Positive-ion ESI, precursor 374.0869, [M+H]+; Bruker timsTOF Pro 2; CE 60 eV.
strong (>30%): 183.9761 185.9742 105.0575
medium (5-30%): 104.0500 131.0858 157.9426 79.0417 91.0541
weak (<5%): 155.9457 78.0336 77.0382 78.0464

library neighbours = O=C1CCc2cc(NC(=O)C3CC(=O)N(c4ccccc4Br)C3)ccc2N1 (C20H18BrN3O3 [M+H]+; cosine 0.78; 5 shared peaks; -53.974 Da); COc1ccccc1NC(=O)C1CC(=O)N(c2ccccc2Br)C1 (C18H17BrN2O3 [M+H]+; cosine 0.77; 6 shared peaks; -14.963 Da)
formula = C18H20BrN3O
fragments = 183.9761 C7H7BrN+, 155.9457 C5H3BrN+, 131.0858 C10H11+, 105.0575 C7H7N+, 104.0500 C7H6N+, 91.0541 C7H7+, 79.0417 C5H5N+, 78.0336 C5H4N+
diagnostic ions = 91.0541 = benzyl/tropylium; 77.0382 = phenyl
groups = urea; benzene ring; pyridine; aryl bromide
smiles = CC(NC(=O)NC1(C)Cc2ccccc2C1)c1ccc(Br)cn1
name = 1-[1-(5-bromopyridin-2-yl)ethyl]-3-(2-methyl-2,3-dihydro-1H-inden-2-yl)urea
